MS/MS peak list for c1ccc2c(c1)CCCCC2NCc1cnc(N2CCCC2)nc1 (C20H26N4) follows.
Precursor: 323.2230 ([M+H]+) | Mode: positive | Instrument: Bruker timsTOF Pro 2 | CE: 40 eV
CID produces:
big peaks, >30%: 164.119 [C9H14N3+]
mid-size peaks, 5-30%: 229.080 / 160.113 [C11H14N+]
small peaks, <5%: 150.102 [C8H12N3+] / 68.050 [C4H6N+] / 95.062 [C5H7N2+] / 70.065 [C4H8N+]
